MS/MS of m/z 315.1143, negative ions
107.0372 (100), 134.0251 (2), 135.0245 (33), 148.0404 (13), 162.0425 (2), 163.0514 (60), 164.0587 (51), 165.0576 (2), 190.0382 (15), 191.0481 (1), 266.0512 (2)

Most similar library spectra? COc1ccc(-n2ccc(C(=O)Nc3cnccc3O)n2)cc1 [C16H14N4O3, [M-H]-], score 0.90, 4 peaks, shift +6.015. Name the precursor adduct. [M-H]-. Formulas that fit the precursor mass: C9H21FN4O5S (-0.3 ppm), C17H17FN2O3 (-2.4 ppm), C8H19F2N6O3P (-2.7 ppm); 52 CHNOPSFCl formulas within 10 ppm. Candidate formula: C17H17FN2O3. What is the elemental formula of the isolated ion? C17H16FN2O3-. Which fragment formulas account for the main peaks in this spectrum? 190.0382 C9H6N2O3-, 164.0587 C8H8N2O2-, 163.0514 C8H7N2O2-, 148.0404 C8H6NO2-. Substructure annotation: amide, methoxy, benzene ring, aryl fluoride. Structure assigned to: 2-[2-(4-fluorophenyl)acetamido]-5-methoxy-N-methylbenzamide. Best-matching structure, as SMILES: CNC(=O)c1cc(OC)ccc1NC(=O)Cc1ccc(F)cc1. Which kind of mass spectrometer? Bruker timsTOF Pro 2. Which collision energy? 60 eV. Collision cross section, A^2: 186.5.
